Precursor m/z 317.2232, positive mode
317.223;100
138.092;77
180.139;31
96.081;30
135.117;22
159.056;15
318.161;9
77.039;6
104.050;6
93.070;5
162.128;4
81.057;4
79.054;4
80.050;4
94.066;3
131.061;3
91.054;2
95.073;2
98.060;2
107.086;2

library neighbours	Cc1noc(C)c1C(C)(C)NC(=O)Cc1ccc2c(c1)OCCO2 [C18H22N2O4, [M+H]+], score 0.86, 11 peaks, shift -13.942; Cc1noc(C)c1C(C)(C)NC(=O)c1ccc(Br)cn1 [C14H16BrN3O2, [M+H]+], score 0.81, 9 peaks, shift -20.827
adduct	[M+H]+
neutral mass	316.2151
formula	C19H28N2O2
fragments	180.139 C11H18NO+; 138.092 C8H12NO+; 96.081 C6H10N+
smiles	C1(C(=O)NC(C)(C)c2c(C)noc2C)C2CC3CC(C2)CC1C3
name	N-[2-(3,5-dimethyl-1,2-oxazol-4-yl)propan-2-yl]adamantane-2-carboxamide
instrument	Bruker timsTOF Pro 2
collision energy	stepped 20/40/60 eV
ccs	181.4
